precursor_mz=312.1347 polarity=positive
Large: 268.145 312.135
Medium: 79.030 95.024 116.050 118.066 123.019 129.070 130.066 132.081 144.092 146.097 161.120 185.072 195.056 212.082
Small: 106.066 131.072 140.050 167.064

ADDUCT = [M+H]+
NEUTRAL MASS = 311.1270
FORMULA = C17H17N3O3
FRAGMENTS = 268.145 C16H18N3O+, 212.082 C12H10N3O+, 129.070 C10H9+, 123.019 C5H3N2O2+, 79.030 C4H3N2+
NAME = 5-(1,2,3,4,5,6-hexahydro-1-benzazocine-1-carbonyl)pyrazine-2-carboxylic acid
SMILES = C(=O)(c1cnc(C(=O)O)cn1)N1CCCCCc2ccccc21
INSTRUMENT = Bruker timsTOF Pro 2
COLLISION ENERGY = 20/40/60 eV combined
CCS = 171.3
